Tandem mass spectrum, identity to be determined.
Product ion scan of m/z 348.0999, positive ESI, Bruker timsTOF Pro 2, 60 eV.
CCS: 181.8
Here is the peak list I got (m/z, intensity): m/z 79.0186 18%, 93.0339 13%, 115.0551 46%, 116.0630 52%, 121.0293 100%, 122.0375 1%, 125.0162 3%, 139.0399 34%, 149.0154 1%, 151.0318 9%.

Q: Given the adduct [M+H]+, what is the neutral mass? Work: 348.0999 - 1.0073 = 347.0926 Da.
formula_candidates=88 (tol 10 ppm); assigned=C18H18ClNO4; error=+0.5 ppm; rdbe=10
Top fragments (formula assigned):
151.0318 C9H8Cl+, loss of C9H11NO4
139.0399 C7H7O3+, loss of C11H12ClNO
121.0293 C7H5O2+, loss of C11H14ClNO2
116.0630 C9H8+, loss of C9H11ClNO4
115.0551 C9H7+, loss of C9H12ClNO4
93.0339 C6H5O+, loss of C12H14ClNO3
79.0186 C5H3O+, loss of C13H16ClNO3
ID: Cc1oc(CN(C)C(=O)C2(c3cccc(Cl)c3)CC2)cc1C(=O)O  FORMULA: C18H18ClNO4
